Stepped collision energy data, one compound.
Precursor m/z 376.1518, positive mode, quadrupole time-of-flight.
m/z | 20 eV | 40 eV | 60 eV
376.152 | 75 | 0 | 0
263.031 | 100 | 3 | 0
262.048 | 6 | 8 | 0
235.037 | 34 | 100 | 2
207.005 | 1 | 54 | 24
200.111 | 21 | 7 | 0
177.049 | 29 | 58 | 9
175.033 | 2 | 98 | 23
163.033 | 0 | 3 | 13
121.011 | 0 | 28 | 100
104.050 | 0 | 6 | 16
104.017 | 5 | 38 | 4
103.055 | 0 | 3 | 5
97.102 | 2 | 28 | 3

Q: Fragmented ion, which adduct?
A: [M+H]+
Q: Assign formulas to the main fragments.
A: 263.031 C12H11N2OS2+; 235.037 C11H11N2S2+; 207.005 C9H7N2S2+; 200.111 C10H18NOS+; 177.049 C9H9N2S+; 175.033 C9H7N2S+; 163.033 C8H7N2S+; 104.050 C7H6N+
Q: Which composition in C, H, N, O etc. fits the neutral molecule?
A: C19H25N3OS2
Q: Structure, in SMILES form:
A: C(C)(SCc1nnc(-c2ccccc2)s1)C(=O)NC1CCCCC1C
